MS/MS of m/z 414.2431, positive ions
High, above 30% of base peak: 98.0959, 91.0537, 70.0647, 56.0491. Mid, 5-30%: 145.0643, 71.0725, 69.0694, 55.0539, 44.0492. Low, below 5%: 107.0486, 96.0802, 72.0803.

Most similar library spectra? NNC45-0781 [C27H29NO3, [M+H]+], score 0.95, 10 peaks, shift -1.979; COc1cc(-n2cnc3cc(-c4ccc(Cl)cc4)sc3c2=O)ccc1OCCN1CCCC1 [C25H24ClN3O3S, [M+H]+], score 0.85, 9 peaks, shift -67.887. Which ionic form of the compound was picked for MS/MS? [M+H]+. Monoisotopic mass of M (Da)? 413.2355. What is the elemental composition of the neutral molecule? C28H31NO2. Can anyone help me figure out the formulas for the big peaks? 98.0959 C6H12N+, 70.0647 C4H8N+, 56.0491 C3H6N+. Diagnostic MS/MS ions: 91.0537 = benzyl/tropylium, 70.0647 = pyrrolinium (proline/pyrrolidine immonium). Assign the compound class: Phenylnaphthalenes. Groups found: phenol, tertiary amine, benzene ring, pyrrolidine. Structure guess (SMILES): c1cc2c(cc1O)CCC(c1ccccc1)C2c1ccc(OCCN2CCCC2)cc1. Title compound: Lasofoxifene. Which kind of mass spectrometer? Orbitrap ID-X. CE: NCE 60%.
